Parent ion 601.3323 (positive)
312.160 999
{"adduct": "[2M+Na]+", "formula": "C15H20FN5", "smiles": "CCCn1nnnc1CN(Cc1ccc(F)cc1)C1CC1", "instrument": "Bruker timsTOF Pro 2", "collision_energy": "20/40/60 eV combined", "ccs": "238.2"}
